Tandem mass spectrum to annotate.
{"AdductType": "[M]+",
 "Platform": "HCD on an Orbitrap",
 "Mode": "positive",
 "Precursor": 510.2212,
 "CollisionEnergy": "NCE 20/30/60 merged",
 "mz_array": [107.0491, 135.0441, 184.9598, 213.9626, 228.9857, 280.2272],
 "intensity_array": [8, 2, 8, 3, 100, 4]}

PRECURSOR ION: C26H41BrNO4+
FRAGMENTS: 228.9857 C9H10BrO2+, 184.9598 C7H6BrO+, 107.0491 C7H7O+
DIAGNOSTIC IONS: 107.0491 = hydroxybenzyl
FORMULA: C26H41BrNO4+
CLASS: Monoterpenoids
GROUPS: methoxy; quaternary ammonium; benzene ring; morpholine; aryl bromide
SMILES: COc1cc(Br)c(C[N+]2(CCOCCC3CCC4CC3C4(C)C)CCOCC2)cc1OC
NAME: Pinaverium
